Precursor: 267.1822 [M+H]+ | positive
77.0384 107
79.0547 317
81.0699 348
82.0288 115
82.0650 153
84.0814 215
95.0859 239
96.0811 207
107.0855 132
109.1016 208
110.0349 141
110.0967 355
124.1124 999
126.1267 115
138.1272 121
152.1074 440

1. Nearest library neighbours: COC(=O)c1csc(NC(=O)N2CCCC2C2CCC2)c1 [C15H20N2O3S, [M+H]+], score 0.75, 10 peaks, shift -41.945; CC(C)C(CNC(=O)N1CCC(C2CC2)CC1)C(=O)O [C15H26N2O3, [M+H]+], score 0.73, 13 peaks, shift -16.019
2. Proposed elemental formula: C13H22N4O2
3. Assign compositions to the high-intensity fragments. 152.1074 C9H14NO+, 124.1124 C8H14N+, 110.0967 C7H12N+, 109.1016 C8H13+, 95.0859 C7H11+, 84.0814 C5H10N+, 81.0699 C6H9+, 79.0547 C6H7+
4. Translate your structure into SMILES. COCCC1CCCCN(C(=O)c2cnnn2C)C1
5. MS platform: Bruker timsTOF Pro 2
6. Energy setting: 40 eV
7. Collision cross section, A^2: 160.7
